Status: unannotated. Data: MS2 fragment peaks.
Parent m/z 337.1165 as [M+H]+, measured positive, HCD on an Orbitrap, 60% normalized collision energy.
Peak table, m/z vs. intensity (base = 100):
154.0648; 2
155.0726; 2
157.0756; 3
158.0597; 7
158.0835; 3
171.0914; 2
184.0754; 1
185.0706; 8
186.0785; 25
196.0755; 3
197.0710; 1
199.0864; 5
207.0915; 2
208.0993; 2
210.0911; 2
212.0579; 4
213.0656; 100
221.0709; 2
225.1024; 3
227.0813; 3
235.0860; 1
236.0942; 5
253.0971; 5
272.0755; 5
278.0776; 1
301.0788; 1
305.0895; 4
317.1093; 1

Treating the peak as [M+H]+ leaves a neutral of 337.1165 - 1.0073 = 336.1092 Da.
Of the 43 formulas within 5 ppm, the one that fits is C17H15F3N2O2 (+2.0 ppm, RDBE 10).
Observed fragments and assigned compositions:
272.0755 C15H10F2N2O+, loss of C2H6FO
253.0971 C15H13N2O2+, loss of C2H3F3
236.0942 C15H12N2O+, loss of C2H4F3O
213.0656 C12H9N2O2+, loss of C5H7F3
212.0579 C12H8N2O2+, loss of C5H8F3
199.0864 C12H11N2O+, loss of C5H5F3O
186.0785 C11H10N2O+, loss of C6H6F3O
185.0706 C11H9N2O+, loss of C6H7F3O
158.0597 C10H8NO+, loss of C7H8F3NO
Rough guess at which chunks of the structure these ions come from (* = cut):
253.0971 *Oc1ccc(-c2cccnc2)cc1NC(=O)C1(*)CC1
236.0942 *c1ccc(-c2cccnc2)cc1NC(=O)C1(*)CC1
213.0656 *Oc1ccc(-c2cccnc2)cc1NC(*)=O
212.0579 *Oc1ccc(-c2cccnc2)cc1NC(*)=O
Solution: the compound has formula C17H15F3N2O2 and SMILES COc1ccc(-c2cccnc2)cc1NC(=O)C1(C(F)(F)F)CC1.
